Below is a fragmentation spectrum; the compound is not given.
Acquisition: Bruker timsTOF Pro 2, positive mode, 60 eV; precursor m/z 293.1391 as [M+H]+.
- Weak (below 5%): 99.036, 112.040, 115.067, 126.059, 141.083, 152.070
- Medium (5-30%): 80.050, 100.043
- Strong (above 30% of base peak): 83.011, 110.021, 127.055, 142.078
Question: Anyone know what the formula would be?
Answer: C12H16F4N4
Question: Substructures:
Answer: secondary amine, aniline nitrogen, pyrimidine, trifluoromethyl, aryl fluoride
Question: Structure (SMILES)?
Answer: C(C)c1ncnc(NC2CC(NCC(F)(F)F)C2)c1F
Question: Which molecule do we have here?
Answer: N1-(6-ethyl-5-fluoropyrimidin-4-yl)-N3-(2,2,2-trifluoroethyl)cyclobutane-1,3-diamine
